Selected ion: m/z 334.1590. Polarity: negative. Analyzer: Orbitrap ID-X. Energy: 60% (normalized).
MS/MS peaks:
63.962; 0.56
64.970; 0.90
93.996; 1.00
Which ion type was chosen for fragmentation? [M-H]-. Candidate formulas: C17H25N3O2S (-1.4 ppm), C12H25F4N3OS (+2.5 ppm), C19H26ClNO2 (+3.2 ppm), C18H26NO3P (+3.7 ppm); 17 CHNOPSFCl formulas within 5 ppm. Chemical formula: C17H25N3O2S. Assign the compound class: Indoles. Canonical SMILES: CNS(=O)(=O)CCc1ccc2[nH]cc(C3CCN(C)CC3)c2c1. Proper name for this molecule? naratriptan.
